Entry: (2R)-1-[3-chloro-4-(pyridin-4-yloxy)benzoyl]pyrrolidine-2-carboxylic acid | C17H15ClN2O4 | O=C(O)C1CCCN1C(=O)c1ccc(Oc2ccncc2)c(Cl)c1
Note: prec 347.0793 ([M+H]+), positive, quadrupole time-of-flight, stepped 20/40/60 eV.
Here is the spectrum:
TALL: [205.0297 303.0902 347.0806]
MEDIUM: [170.0612 206.0372 234.0326 250.0279 275.0588 319.0847]
SHORT: [204.0223 301.0753]
CCS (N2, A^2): 185.5
